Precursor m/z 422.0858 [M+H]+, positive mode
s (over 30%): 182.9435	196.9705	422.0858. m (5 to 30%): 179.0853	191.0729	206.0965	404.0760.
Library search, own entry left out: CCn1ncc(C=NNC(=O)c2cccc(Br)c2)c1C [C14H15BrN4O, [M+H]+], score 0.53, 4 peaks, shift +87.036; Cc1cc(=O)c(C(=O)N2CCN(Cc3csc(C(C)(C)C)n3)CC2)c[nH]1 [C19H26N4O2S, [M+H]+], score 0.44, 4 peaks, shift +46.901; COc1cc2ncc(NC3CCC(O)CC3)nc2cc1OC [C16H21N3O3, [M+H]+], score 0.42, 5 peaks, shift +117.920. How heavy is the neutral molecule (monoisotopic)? 421.0790. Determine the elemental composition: C22H20BrN3O. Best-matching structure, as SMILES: CC1(C)Cc2c(ccc3ccccc23)C(NNC(=O)c2ccc(Br)cc2)=N1. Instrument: Orbitrap ID-X. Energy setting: stepped or merged NCE 20/45/60.
